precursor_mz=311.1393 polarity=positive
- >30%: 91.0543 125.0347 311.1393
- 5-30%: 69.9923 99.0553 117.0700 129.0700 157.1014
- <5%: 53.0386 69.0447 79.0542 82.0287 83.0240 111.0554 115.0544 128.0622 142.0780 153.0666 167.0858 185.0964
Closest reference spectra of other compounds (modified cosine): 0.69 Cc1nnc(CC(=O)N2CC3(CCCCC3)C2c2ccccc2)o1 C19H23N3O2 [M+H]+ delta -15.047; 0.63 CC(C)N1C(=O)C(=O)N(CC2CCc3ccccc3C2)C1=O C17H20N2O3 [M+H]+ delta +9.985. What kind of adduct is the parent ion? [M+H]+. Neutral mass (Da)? 310.1317. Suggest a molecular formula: C18H18N2O3. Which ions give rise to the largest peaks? 125.0347 C5H5N2O2+, 99.0553 C4H7N2O+, 91.0543 C7H7+. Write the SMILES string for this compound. Cc1cc(N2C(=O)C3CCC(c4ccccc4)CC3C2=O)no1. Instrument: Orbitrap ID-X. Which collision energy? stepped or merged NCE 20/45/60.
